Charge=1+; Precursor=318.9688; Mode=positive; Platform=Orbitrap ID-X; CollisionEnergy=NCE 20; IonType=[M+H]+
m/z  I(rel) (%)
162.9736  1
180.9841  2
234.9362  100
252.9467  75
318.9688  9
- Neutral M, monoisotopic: 317.9614
- Which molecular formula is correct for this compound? C8H7IN4O2
- Resolved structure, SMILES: C(=O)(Nc1ccon1)c1nn(C)cc1I
